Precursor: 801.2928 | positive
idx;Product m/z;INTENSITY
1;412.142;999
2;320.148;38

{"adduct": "[2M+Na]+", "formula": "C18H23N5O3S", "instrument": "Bruker timsTOF Pro 2", "collision_energy": "20/40/60 eV combined", "ccs": "263.0"}
